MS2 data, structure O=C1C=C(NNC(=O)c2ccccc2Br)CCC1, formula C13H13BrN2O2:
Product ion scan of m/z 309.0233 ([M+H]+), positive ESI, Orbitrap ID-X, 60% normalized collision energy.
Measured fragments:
>30%: [68.012 [C3H2NO+], 182.943 [C7H4BrO+]]
5-30%: [82.064 [C5H8N+], 83.048 [C5H7O+], 94.040 [C6H6O+], 110.059 [C6H8NO+], 172.958]
<5%: [55.054 [C4H7+], 68.049 [C4H6N+], 111.067 [C6H9NO+], 199.969 [C7H7BrNO+]]
